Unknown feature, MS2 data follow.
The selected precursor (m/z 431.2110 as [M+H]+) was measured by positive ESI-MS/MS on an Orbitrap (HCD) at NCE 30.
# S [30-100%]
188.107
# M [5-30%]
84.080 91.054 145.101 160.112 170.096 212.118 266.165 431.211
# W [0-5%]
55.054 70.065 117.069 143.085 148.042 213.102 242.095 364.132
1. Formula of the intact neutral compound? C22H30N4O3S
2. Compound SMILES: Cc1nn(Cc2ccc(C(=O)NCC3CC3)cc2)c(C)c1S(=O)(=O)N1CCCCC1
3. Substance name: N-(CYCLOPROPYLMETHYL)-4-{[3,5-DIMETHYL-4-(PIPERIDINE-1-SULFONYL)-1H-PYRAZOL-1-YL]METHYL}BENZAMIDE
